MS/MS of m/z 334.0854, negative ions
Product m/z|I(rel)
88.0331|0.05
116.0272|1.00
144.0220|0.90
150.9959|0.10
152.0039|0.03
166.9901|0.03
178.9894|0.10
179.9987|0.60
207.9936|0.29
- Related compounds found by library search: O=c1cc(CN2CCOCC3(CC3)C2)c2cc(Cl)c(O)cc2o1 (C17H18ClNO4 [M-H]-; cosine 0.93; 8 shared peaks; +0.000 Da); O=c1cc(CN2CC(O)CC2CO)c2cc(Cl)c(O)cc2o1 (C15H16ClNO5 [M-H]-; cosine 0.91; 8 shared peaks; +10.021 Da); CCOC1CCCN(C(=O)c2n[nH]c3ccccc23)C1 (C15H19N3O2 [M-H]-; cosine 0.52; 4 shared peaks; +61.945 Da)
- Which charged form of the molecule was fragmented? [M-H]-
- Formula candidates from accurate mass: C17H18ClNO4 (+0.7 ppm), C9H18N7O3PS (-0.8 ppm), C11H18F4NO4P (+5.1 ppm), C16H13N7S (-7.9 ppm), C12H14N7O3P (+9.3 ppm); 77 CHNOPSFCl formulas within 10 ppm
- Formula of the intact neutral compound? C17H18ClNO4
- Structural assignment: O=c1cc(CN2CCOC3CCCC32)c2cc(Cl)c(O)cc2o1
- Instrument: Bruker timsTOF Pro 2
- Which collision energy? 60 eV
- Collision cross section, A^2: 180.3
